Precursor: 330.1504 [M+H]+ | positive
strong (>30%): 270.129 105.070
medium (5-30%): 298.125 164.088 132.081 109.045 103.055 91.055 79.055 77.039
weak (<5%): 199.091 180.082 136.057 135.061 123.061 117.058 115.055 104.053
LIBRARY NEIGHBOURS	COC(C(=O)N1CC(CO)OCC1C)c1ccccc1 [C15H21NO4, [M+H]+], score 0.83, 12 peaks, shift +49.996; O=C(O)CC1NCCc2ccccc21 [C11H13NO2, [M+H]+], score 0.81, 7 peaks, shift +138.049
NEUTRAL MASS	329.1427
FORMULA	C19H20FNO3
DIAGNOSTIC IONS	109.045 = fluorobenzyl; 91.055 = benzyl/tropylium; 77.039 = phenyl
SMILES	COC(C(=O)N1CCOC(c2cccc(F)c2)C1)c1ccccc1
NAME	(2R)-1-[2-(3-fluorophenyl)morpholin-4-yl]-2-methoxy-2-phenylethan-1-one
INSTRUMENT	Bruker timsTOF Pro 2
COLLISION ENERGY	stepped 20/40/60 eV
CCS	171.5
